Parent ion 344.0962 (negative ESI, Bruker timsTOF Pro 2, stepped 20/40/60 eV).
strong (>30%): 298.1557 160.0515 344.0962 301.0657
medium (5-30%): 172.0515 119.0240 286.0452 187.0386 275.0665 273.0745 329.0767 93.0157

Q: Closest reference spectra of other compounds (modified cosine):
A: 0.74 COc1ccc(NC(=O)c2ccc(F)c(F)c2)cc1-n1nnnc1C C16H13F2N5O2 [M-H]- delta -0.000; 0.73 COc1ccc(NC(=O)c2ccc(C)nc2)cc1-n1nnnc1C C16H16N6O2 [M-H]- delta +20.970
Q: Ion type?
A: [M-H]-
Q: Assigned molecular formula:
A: C16H13F2N5O2
Q: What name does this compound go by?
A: 3,5-difluoro-N-[4-methoxy-3-(5-methyl-1H-1,2,3,4-tetrazol-1-yl)phenyl]benzamide
Q: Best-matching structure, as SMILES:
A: COc1ccc(NC(=O)c2cc(F)cc(F)c2)cc1-n1nnnc1C
